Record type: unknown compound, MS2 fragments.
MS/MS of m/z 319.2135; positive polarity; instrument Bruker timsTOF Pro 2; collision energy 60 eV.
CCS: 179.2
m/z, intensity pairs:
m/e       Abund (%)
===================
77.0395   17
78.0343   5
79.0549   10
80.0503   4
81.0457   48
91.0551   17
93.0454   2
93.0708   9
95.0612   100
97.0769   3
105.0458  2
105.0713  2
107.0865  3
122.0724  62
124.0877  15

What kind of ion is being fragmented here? [M+H]+. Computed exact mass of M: 318.2056. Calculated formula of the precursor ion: C17H27N4O2+. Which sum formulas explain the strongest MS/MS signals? 122.0724 C6H8N3+, 95.0612 C5H7N2+, 77.0395 C6H5+. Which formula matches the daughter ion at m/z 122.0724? C6H8N3+. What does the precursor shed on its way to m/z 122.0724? C11H19NO2. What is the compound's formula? C17H26N4O2. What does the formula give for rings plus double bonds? 7. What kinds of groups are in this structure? amide, alcohol, aniline nitrogen, pyrrolidine, pyrimidine. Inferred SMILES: C1CC(C2CCCCC2O)N(C(=O)c2cc(C)nc(NC)n2)C1.
